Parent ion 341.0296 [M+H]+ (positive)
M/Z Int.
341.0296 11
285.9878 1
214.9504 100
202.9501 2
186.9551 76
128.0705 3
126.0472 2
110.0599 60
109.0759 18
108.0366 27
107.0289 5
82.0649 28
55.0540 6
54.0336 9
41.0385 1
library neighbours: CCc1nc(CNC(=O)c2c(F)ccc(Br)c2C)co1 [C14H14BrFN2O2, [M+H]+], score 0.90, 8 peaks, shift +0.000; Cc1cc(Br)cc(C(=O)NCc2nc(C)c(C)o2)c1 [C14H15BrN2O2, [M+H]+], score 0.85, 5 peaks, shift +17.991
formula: C14H14BrFN2O2
rdbe: 8
groups: amide, benzene ring, aryl fluoride, aryl bromide
smiles: CCc1nc(CNC(=O)c2cc(F)cc(Br)c2C)co1
instrument: Orbitrap ID-X
collision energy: merged NCE 20/30/60
